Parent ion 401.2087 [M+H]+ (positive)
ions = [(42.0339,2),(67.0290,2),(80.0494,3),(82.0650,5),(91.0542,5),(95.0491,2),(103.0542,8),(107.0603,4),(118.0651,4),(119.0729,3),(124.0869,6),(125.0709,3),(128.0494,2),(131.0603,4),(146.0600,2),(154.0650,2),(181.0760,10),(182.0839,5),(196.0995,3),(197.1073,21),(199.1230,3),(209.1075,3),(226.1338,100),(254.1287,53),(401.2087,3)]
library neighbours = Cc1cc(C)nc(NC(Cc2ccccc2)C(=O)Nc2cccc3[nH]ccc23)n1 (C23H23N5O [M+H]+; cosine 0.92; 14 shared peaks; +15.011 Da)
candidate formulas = C12H29FN8O4S (-0.6 ppm), C17H29ClF4N4 (-0.7 ppm), C23H24N6O (+0.7 ppm); 43 CHNOPSFCl formulas within 5 ppm
formula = C23H24N6O
diagnostic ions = 91.0542 = benzyl/tropylium
smiles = Cc1cc(C)nc(NC(Cc2ccccc2)C(=O)NCc2nc3ccccc3[nH]2)n1
instrument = Orbitrap ID-X, MSn scans merged into one pseudo-MS2
collision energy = stepped or merged NCE 20/30/40/60
